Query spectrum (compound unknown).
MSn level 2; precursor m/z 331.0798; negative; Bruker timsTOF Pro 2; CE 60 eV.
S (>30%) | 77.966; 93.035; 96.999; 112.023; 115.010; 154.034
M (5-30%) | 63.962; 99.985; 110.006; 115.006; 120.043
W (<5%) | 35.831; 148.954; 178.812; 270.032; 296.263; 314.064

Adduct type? [M-H]-
Neutral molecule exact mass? 332.0864
What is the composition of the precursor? C13H19N2O4S2-
Label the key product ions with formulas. 154.034 C7H8NOS-; 115.010 C4H5NOS-; 112.023 C5H6NS-; 110.006 C5H4NS-; 99.985 C3H2NOS-; 96.999 C4H3NS-; 77.966 NO2S-; 63.962 O2S-
Give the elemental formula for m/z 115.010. C4H5NOS-
Single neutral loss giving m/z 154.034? C6H11NO3S
What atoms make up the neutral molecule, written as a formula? C13H20N2O4S2
Double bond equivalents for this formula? 5
Structural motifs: amide, sulfonamide, thiophene
SMILES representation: CC(=O)NCc1ccc(S(=O)(=O)NC(C)C2CCCO2)s1
